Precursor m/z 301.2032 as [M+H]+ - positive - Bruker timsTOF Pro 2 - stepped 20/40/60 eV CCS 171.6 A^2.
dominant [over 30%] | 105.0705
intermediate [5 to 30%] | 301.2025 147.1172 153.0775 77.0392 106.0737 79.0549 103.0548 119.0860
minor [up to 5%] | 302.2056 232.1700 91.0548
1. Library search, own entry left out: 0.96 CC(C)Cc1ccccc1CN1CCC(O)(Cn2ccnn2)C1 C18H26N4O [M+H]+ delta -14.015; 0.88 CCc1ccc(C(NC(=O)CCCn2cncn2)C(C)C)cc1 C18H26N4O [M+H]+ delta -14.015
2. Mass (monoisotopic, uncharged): 300.1950
3. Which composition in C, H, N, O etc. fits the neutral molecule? C17H24N4O
4. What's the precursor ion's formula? C17H25N4O+
5. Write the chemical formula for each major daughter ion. 153.0775 C6H9N4O+, 147.1172 C11H15+, 105.0705 C8H9+
6. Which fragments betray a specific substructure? 77.0392 = phenyl
7. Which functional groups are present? tertiary amine, benzene ring, morpholine
8. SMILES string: CC(C)Cc1ccccc1CN1CCOCC1c1nc[nH]n1
